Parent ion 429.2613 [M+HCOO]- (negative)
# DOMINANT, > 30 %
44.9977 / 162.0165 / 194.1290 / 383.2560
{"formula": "C21H32N6O", "smiles": "CCc1cc(N2CCCC(Nc3cc(COC)nc(C(C)(C)C)n3)C2)ncn1", "instrument": "Orbitrap ID-X", "collision_energy": "merged NCE 15/20/60"}
